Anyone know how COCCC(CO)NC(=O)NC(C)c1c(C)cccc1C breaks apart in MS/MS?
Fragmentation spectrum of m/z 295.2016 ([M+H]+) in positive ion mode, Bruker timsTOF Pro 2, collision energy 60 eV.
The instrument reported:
mz,intensity,formula
70.066,108,C4H8N+
77.040,242,C6H5+
79.055,171,
91.055,848,C7H7+
103.055,162,C8H7+
105.071,999,C8H9+
115.055,567,C9H7+
117.070,510,C9H9+
118.078,312,C9H10+
131.086,584,C10H11+
133.102,435,C10H13+
Collision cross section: 166.0
